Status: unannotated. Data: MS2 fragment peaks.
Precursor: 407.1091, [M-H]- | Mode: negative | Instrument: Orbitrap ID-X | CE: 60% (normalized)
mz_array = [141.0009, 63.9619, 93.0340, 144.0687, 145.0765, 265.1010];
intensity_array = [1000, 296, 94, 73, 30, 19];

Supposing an [M-H]- ion, M works out to 407.1091 + 1.0073 = 408.1164 Da.
The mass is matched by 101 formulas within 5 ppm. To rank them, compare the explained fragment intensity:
C12H21FN8O3S2 +0.4 ppm, 100%
C16H22F2N2O6S -0.7 ppm, 100%
C13H25N6O3PS2 -0.8 ppm, 100%
C14H25ClN6O2S2 -1.3 ppm, 100%
C19H24N2O4S2 -3.4 ppm, 100%
Tie-break: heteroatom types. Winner C19H24N2O4S2 (-3.4 ppm, RDBE 9); runner-up C12H21FN8O3S2 needs more element kinds.
Annotated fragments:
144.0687 C9H8N2-, loss of C10H15O4S2
141.0009 C6H5O2S-, loss of C13H18N2O2S
63.9619 O2S-, loss of C19H23N2O2S
Here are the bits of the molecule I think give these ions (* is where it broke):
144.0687 *Nc1ccc2c(c1)CCCN2*
141.0009 *S(=O)(=O)c1ccccc1
Everything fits CC(C)CS(=O)(=O)Nc1ccc2c(c1)CCCN2S(=O)(=O)c1ccccc1, a C19H24N2O4S2 molecule.
